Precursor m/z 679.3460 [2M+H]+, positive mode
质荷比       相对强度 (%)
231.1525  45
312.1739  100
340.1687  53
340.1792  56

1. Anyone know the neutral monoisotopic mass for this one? 339.1695
2. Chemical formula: C18H21N5O2
3. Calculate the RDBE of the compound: 11
4. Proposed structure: Cn1nncc1C(=O)N1CC(CCN2CCCC2=O)c2ccccc21
5. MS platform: Bruker timsTOF Pro 2
6. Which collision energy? 40 eV
7. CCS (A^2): 243.6
